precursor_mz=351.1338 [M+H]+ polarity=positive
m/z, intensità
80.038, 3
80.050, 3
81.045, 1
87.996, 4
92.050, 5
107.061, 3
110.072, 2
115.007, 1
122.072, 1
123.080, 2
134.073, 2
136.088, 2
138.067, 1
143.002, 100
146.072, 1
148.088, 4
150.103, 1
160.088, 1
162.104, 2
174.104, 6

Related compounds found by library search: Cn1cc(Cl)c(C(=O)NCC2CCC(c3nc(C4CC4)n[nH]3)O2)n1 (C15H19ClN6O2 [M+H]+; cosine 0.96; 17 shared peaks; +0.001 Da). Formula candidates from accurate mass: C15H19ClN6O2 (+2.1 ppm), C17H19FN2O5 (-3.6 ppm), C19H23ClO4 (-5.6 ppm), C11H25F2N2O4PS (+7.0 ppm); 87 CHNOPSFCl formulas within 10 ppm. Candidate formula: C15H19ClN6O2. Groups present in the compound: amide, pyrazole, aryl chloride. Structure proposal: Cn1ncc(Cl)c1C(=O)NCC1CCC(c2nc(C3CC3)n[nH]2)O1. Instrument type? Bruker timsTOF Pro 2. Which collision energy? 60 eV. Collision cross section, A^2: 179.7.
